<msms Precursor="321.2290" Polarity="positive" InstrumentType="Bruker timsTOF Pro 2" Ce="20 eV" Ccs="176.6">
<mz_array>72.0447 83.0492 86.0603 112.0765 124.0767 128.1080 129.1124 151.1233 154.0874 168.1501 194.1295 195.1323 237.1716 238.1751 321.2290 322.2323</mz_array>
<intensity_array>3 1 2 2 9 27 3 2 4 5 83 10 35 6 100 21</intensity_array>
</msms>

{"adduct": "[M+H]+", "candidate_formulas": "C17H28N4O2 (+1.6 ppm), C10H25FN10O (+6.4 ppm), C14H32N4O2S (-9.0 ppm), C12H26F2N8 (-9.8 ppm); 14 CHNOPSFCl formulas within 10 ppm", "formula": "C17H28N4O2", "precursor_ion": "C17H29N4O2+", "groups": "urea, morpholine, pyrazole", "smiles": "Cc1nn(C)c(C)c1CCCNC(=O)N1CCOCC1C1CC1"}
